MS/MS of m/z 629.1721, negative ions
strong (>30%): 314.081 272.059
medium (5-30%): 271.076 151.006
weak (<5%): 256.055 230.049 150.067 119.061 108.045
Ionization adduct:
[2M-H]-
Give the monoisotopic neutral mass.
315.0887
Suggest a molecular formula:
C15H14ClN5O
Compound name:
2-[3-(2-amino-6-hydroxypyrimidin-4-yl)pyrrolidin-1-yl]-5-chlorobenzonitrile
Canonical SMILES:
N#Cc1cc(Cl)ccc1N1CCC(c2cc(O)nc(N)n2)C1
MS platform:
Bruker timsTOF Pro 2
Collision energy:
60 eV
Collision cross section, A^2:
274.7
